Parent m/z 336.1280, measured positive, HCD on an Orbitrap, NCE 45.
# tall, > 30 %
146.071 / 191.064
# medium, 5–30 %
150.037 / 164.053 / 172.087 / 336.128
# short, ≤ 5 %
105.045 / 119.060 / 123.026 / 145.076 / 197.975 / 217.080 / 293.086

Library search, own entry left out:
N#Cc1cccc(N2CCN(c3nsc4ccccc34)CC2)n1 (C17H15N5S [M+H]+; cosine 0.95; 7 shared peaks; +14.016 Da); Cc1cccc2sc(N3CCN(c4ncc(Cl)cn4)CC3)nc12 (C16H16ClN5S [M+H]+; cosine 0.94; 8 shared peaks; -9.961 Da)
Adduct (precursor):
[M+H]+
Formulas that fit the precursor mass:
C19H23Cl2N (-0.1 ppm), C18H17N5S (+0.8 ppm), C16H19FN3O2P (+2.5 ppm), C7H20ClF2N9S (-3.5 ppm), C9H18ClN9O3 (-4.1 ppm); 29 CHNOPSFCl formulas within 5 ppm
Anyone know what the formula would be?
C18H17N5S
Ion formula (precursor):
C18H18N5S+
What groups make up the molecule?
nitrile; benzene ring; pyridine; piperazine; thiazole
Structure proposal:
Cc1cccc2sc(N3CCN(c4ncccc4C#N)CC3)nc12
